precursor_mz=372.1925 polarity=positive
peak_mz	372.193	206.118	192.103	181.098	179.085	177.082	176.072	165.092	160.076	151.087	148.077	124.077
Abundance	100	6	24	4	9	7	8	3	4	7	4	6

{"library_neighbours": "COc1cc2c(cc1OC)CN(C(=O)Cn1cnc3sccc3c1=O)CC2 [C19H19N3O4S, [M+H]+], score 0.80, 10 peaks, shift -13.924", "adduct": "[M+H]+", "formula": "C20H25N3O4", "fragments": "206.118 C12H16NO2+; 192.103 C11H14NO2+; 181.098 C9H13N2O2+; 176.072 C10H10NO2+; 165.092 C10H13O2+; 160.076 C10H10NO+; 151.087 C8H11N2O+; 148.077 C9H10NO+", "smiles": "COc1cc2c(cc1OC)CN(C(=O)Cn1cnc(C(C)C)cc1=O)CC2", "name": "3-[2-(6,7-dimethoxy-1,2,3,4-tetrahydroisoquinolin-2-yl)-2-oxoethyl]-6-(propan-2-yl)-3,4-dihydropyrimidin-4-one", "instrument": "Bruker timsTOF Pro 2", "collision_energy": "stepped 20/40/60 eV", "ccs": "199.6"}
